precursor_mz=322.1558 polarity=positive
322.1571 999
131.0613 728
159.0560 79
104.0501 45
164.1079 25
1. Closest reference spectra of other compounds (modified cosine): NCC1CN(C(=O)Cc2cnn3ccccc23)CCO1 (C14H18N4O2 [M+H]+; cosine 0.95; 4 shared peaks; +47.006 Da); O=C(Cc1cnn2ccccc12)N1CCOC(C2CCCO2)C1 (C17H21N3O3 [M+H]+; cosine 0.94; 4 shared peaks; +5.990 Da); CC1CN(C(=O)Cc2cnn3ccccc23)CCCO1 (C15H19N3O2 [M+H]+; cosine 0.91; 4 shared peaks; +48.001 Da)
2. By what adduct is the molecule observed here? [M+H]+
3. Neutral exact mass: 321.1477
4. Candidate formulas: C12H19N9S (+0.3 ppm), C8H22ClF2N7O2 (-2.0 ppm), C19H19N3O2 (+2.5 ppm), C16H23N3O2S (-8.0 ppm); 33 CHNOPSFCl formulas within 10 ppm
5. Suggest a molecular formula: C19H19N3O2
6. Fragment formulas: 159.0560 C9H7N2O+; 131.0613 C8H7N2+; 104.0501 C7H6N+
7. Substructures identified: amide, benzene ring, pyridine
8. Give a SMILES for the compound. Cc1ccc2c(c1)N(C(=O)Cc1c[nH]c3ncccc13)CC(C)O2
9. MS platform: Bruker timsTOF Pro 2
10. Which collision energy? 20/40/60 eV combined
11. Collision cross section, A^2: 181.0
